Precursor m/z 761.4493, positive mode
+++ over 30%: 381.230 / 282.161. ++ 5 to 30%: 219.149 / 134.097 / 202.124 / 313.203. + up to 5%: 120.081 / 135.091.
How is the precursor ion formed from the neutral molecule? [2M+H]+
Molecular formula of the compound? C22H28N4O2
Annotated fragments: 381.230 C22H29N4O2+; 282.161 C17H20N3O+; 219.149 C13H19N2O+
Annotation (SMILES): CC1CCc2n[nH]cc2C1C(=O)NCc1ccccc1CN(C)C(=O)C1CC1
Instrument: Bruker timsTOF Pro 2
Energy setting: 40 eV
CCS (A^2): 278.5
